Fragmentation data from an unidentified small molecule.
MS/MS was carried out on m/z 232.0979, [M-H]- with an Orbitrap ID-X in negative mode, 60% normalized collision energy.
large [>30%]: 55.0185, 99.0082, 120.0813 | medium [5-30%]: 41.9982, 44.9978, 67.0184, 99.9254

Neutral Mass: 233.1052
Precursor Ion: C13H14NO3-
Fragments: 120.0813 C8H10N-, 99.0082 C4H3O3-, 67.0184 C4H3O-, 55.0185 C3H3O-, 44.9978 CHO2-, 41.9982 CNO-
Diagnostic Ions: 41.9982 = cyanate
Formula: C13H15NO3
Rdbe: 7
Groups: carboxylic acid; lactam; benzene ring
Smiles: Cc1ccc(N2CC(C(=O)O)CC2=O)cc1C
